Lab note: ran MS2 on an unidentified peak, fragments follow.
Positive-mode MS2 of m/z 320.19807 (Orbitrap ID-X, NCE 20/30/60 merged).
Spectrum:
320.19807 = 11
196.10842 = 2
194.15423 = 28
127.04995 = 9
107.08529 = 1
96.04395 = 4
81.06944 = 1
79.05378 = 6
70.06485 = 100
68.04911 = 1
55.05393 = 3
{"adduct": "[M+H]+", "formula": "C17H25N3O3", "smiles": "COc1nccnc1OC1CCN(C(=O)CCC2CCCC2)C1"}
